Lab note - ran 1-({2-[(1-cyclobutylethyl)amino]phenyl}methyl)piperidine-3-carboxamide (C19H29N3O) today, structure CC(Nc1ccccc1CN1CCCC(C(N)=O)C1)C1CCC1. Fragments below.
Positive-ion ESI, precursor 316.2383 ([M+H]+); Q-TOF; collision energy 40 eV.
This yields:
Intense [>30%]: 160.1130 [C11H14N+]
Moderate [5-30%]: 144.0820 [C10H10N+]	145.0895 [C10H11N+]	188.1442 [C13H18N+]
Faint [<5%]: 118.0664 [C8H8N+]	130.0661 [C9H8N+]	131.0735 [C9H9N+]	132.0813 [C9H10N+]
